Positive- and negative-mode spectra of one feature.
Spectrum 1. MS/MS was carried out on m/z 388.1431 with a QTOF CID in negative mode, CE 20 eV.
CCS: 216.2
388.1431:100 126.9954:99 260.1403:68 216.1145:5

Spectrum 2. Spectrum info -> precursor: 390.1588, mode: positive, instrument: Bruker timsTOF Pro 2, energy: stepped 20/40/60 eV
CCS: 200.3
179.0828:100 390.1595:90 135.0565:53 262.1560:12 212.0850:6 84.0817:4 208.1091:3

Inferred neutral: 389.1504 from 388.1431 as [M-H]-; 389.1515 from 390.1588 as [M+H]+
- Proposed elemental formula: C20H24ClN3O3
- Note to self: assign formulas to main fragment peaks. from the [M-H]- precursor, 260.1403 C14H18N3O2-; 216.1145 C12H14N3O-; 126.9954 C6H4ClO-
- Compound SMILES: CC1Cc2c(C(=O)N3CCC(Oc4ccc(Cl)cc4)CC3)n[nH]c2C(C)O1
